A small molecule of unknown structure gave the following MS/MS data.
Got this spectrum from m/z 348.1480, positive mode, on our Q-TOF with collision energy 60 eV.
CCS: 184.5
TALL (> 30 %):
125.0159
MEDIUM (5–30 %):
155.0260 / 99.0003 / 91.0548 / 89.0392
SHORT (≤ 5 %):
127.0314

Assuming [M+H]+, what neutral mass results? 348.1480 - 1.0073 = 347.1407 Da.
Formula: C18H22ClN3O2, +1.9 ppm, RDBE 9 (one of 66 candidates at 10 ppm).
Candidate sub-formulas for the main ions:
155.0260 C8H8ClO+, loss of C10H15N3O
125.0159 C7H6Cl+, loss of C11H17N3O2; chlorobenzyl
99.0003 C5H4Cl+, loss of C13H19N3O2
91.0548 C7H7+, loss of C11H16ClN3O2; benzyl/tropylium
89.0392 C7H5+, loss of C11H18ClN3O2
Which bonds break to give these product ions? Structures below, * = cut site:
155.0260 *Cc1cc(Cl)ccc1OC
125.0159 *Cc1cc(Cl)ccc1*
ID: COc1ccc(Cl)cc1CNC1(c2noc(C3CC3)n2)CCCC1  FORMULA: C18H22ClN3O2
